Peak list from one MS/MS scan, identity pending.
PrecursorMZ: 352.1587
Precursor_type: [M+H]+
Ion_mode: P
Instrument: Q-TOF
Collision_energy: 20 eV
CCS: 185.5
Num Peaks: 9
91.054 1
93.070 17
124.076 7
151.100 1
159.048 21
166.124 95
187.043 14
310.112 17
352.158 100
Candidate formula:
C18H25NO4S
Proposed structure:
CC(C)Oc1ccc(N(C)C(=O)C2CC23CCS(=O)(=O)CC3)cc1
Proposed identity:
N-methyl-6,6-dioxo-N-[4-(propan-2-yloxy)phenyl]-6lambda6-thiaspiro[2.5]octane-1-carboxamide
